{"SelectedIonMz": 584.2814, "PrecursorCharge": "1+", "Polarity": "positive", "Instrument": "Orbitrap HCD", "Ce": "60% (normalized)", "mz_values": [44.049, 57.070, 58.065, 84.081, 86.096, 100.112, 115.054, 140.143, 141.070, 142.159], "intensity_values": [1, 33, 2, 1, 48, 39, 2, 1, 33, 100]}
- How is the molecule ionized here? [M+H]+
- State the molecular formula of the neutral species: C33H43Cl2N3O2
- Assign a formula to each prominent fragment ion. 142.159 C9H20N+; 100.112 C6H14N+; 86.096 C5H12N+
- 2D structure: CC(C)CN(CC(=O)N1CCN(CC(OCc2ccc3ccccc3c2)c2ccc(Cl)cc2Cl)CC1)CC(C)C
